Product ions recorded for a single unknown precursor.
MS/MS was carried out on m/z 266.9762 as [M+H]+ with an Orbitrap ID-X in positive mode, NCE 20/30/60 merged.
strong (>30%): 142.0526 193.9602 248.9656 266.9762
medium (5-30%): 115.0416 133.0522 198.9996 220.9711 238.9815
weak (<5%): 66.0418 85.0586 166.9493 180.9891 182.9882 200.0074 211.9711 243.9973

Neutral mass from [M+H]+: 266.9762 - 1.0073 = 265.9689 Da.
The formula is C10H7BrN2O2 (-0.6 ppm, RDBE 8).
Fragment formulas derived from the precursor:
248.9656 C10H6BrN2O+, loss of water (H2O)
238.9815 C9H8BrN2O+, loss of carbon monoxide (CO)
220.9711 C9H6BrN2+, loss of formic acid (or H2O + CO) (CH2O2)
142.0526 C9H6N2+, loss of CH2BrO2
Bond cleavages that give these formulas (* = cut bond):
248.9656 *C(=O)c1cccc(-n2cc(Br)cn2)c1
220.9711 *c1cccc(-n2cc(Br)cn2)c1
142.0526 *c1cccc(-n2cc(*)cn2)c1
Identified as O=C(O)c1cccc(-n2cc(Br)cn2)c1 (molecular formula C10H7BrN2O2).
